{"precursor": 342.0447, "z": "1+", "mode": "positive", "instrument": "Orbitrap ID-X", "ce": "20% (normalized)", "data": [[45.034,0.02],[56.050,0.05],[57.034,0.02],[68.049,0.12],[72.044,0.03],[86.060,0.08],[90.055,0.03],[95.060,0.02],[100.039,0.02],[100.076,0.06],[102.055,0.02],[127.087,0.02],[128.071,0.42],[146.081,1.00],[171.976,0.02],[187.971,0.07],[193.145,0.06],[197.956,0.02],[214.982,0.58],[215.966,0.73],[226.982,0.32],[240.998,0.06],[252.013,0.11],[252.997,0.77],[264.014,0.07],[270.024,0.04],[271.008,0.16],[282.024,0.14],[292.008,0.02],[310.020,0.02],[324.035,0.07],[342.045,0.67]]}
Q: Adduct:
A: [M+H]+
Q: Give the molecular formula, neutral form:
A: C13H16BrN3O3
Q: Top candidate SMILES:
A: COCC(=O)NC1CN(C(=O)c2nc(C)ccc2Br)C1
Q: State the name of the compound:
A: N-[1-(3-bromo-6-methylpyridine-2-carbonyl)azetidin-3-yl]-2-methoxyacetamide
